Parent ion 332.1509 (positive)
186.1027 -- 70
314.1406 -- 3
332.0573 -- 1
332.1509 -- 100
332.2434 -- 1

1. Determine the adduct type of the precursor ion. [M+H]+
2. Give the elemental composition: C19H17N5O
3. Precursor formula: C19H18N5O+
4. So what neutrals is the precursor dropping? H2O (water) to 314.1406
5. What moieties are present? amide; nitrile; benzene ring
6. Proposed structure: Cn1c(CCNC(=O)c2cccc(C#N)c2)nnc1-c1ccccc1
7. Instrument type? Orbitrap ID-X
8. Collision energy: NCE 20
